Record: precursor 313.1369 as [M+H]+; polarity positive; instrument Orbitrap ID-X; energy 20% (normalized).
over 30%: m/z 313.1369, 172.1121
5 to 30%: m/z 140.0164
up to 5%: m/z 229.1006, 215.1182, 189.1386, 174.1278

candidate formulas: C18H20N2OS (0.0 ppm), C10H22ClFN6S (-1.0 ppm), C8H18F2N8OS (+1.2 ppm), C13H23F2O4P (-1.9 ppm), C9H20N4O8 (+4.8 ppm); 18 CHNOPSFCl formulas within 5 ppm
formula: C18H20N2OS
fragments: 174.1278 C12H16N+, 172.1121 C12H14N+, 140.0164 C6H6NOS+
groups: amide; benzene ring; thiophene
smiles: C(C)(=NNC(=O)Cc1cccs1)c1ccc2c(c1)CCCC2
